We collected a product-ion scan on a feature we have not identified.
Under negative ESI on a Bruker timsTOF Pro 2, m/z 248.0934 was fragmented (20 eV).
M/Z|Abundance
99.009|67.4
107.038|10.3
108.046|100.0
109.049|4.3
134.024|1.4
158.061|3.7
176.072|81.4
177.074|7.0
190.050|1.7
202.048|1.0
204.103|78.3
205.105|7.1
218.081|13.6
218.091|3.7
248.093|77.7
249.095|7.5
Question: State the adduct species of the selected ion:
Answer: [M-H]-
Question: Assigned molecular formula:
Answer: C13H15NO4
Question: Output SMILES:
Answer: CCOc1ccccc1N1CC(C(=O)O)CC1=O
